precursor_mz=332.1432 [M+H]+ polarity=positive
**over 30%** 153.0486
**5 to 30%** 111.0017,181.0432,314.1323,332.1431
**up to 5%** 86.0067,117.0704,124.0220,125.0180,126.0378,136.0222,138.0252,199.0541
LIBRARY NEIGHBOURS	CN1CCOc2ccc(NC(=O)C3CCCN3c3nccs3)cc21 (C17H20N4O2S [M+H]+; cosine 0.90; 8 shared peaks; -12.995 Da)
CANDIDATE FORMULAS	C9H23ClFN7OS (+0.6 ppm), C17H21N3O2S (+1.4 ppm), C14H20ClF2N5 (-4.9 ppm), C14H25N3O2S2 (-8.7 ppm); 51 CHNOPSFCl formulas within 10 ppm
FORMULA	C17H21N3O2S
FRAGMENTS	314.1323 C17H20N3OS+, 181.0432 C8H9N2OS+, 153.0486 C7H9N2S+, 138.0252 C6H6N2S+, 111.0017 C4H3N2S+
NEUTRAL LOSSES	H2O (water) to 314.1323
SMILES	O=C(NCC(O)Cc1ccccc1)C1CCCN1c1nccs1
INSTRUMENT	Bruker timsTOF Pro 2
COLLISION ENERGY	stepped 20/40/60 eV
CCS	177.4
